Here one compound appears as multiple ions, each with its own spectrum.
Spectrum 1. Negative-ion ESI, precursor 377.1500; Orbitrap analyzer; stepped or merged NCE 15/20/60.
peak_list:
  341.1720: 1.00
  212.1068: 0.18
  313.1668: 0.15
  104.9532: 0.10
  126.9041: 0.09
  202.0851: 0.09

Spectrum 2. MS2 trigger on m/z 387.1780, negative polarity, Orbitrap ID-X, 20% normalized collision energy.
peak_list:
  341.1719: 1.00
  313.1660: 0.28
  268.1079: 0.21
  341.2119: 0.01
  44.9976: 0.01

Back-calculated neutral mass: 342.1806 from 377.1500 as [M+Cl]-; 342.1798 from 387.1780 as [M+HCOO]-.
1. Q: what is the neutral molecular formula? C17H22N6O2
2. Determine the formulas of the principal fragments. from the [M+HCOO]- precursor, 341.1719 C17H21N6O2-
3. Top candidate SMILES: CN(C)C(=O)c1nnn(-c2ccc(NC(=O)CC3CCCC3)cc2)n1
